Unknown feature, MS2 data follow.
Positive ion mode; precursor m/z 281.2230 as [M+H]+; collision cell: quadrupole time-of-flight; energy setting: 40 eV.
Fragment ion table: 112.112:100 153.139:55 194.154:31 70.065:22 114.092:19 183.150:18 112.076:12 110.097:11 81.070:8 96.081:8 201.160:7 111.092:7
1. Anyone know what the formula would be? C16H28N2O2
2. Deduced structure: CC(C)N1CCCC(N2CCOC3(CCCC3)C2)C1=O
